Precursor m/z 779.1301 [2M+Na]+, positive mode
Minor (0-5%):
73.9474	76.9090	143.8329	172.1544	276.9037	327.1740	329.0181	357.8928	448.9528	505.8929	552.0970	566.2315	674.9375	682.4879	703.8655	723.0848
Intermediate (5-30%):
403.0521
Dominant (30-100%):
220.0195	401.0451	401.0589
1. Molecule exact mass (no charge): 378.0695
2. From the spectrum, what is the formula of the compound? C17H13ClF2N4O2
3. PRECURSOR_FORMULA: C34H26Cl2F4N8NaO4+
4. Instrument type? Bruker timsTOF Pro 2
5. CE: 60 eV
6. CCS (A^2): 256.6
